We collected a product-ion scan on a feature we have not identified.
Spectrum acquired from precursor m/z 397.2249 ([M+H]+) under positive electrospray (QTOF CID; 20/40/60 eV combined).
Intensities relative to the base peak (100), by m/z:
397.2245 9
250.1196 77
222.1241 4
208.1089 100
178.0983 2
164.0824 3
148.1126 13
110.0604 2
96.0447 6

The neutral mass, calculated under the [M+H]+ assumption, is 397.2249 - 1.0073 = 396.2176 Da.
The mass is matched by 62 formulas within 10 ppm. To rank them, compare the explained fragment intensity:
C20H33N2O4P -0.4 ppm, 100%
C19H29FN4O4 +0.9 ppm, 100%
C21H33ClN2O3 -0.9 ppm, 100%
C22H28N4O3 +3.7 ppm, 100%
Coverage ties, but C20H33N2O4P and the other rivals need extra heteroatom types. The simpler C22H28N4O3 is right (+3.7 ppm; RDBE 11).
Consistent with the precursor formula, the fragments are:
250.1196 C12H16N3O3+, loss of C10H13N
222.1241 C11H16N3O2+, loss of C11H13NO
208.1089 C10H14N3O2+, loss of C12H15NO
148.1126 C10H14N+, loss of C12H15N3O3
96.0447 C5H6NO+, loss of C17H23N3O2
So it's c1(N2CCOCC2)nc(C)c(CCC(=O)N2Cc3ccccc3CC2C)c(=O)[nH]1, which fits C22H28N4O3.
